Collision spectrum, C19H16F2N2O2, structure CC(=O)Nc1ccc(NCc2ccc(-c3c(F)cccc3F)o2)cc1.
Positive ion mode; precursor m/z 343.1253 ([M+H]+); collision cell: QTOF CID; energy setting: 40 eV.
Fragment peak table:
BEGIN PEAKS
- 93.0463,5
- 115.0551,5
- 121.0779,5
- 145.0459,12
- 145.0591,12
- 193.0458,100
END PEAKS
